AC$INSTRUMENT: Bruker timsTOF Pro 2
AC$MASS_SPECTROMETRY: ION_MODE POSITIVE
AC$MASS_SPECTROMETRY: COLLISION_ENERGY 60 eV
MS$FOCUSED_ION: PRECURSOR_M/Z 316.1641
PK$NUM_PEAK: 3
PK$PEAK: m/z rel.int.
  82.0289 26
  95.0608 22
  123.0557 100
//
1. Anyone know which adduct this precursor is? [M+H]+
2. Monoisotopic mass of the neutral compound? 315.1558
3. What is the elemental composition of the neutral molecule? C15H20F3N3O
4. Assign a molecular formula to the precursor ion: C15H21F3N3O+
5. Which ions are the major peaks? 123.0557 C6H7N2O+; 95.0608 C5H7N2+; 82.0289 C4H4NO+
6. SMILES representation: Cc1nc(C(=O)N2CCC(C(F)(F)F)C3(CCC3)C2)c(C)[nH]1
